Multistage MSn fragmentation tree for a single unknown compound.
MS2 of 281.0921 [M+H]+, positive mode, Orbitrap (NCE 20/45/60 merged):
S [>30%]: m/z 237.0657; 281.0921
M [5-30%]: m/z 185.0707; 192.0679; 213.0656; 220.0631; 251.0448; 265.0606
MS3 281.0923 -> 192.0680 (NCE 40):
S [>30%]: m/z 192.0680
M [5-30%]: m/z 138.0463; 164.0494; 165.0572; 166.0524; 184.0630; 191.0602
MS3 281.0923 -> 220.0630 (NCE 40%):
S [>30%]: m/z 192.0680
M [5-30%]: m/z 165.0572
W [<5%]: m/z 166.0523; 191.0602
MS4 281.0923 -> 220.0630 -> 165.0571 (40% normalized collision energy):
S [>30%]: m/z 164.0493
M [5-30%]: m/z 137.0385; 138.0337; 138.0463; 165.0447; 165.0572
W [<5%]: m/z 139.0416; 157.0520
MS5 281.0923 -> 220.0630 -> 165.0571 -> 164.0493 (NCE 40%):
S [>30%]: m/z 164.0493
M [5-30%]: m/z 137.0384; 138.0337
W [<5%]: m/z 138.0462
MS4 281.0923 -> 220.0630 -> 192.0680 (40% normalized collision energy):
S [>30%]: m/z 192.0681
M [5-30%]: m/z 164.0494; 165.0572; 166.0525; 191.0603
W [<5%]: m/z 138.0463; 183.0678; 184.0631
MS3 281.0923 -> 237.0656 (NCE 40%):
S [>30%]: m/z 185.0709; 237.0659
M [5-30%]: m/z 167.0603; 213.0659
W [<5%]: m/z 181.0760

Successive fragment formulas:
C16H13N2O3+ -(C3H5O3)-> C13H8N2+
C16H13N2O3+ -(C2H5O2)-> C14H8N2O+ -(C2HNO)-> C12H7N+ -(H)-> C12H6N+
C16H13N2O3+ -(C2H5O2)-> C14H8N2O+ -(CO)-> C13H8N2+
C16H13N2O3+ -(C2H4O)-> C14H9N2O2+
formula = C16H12N2O3
class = Alkaloids and derivatives > Indolonaphthyridine alkaloids
np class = Alkaloids / Tryptophan alkaloids
smiles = COc1c(OC)c2nccc3c4ccccc4n(c1=O)c23
name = 4,5-DIMETHOXYCANTHIN-6-ONE
reported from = Picrasma quassioides
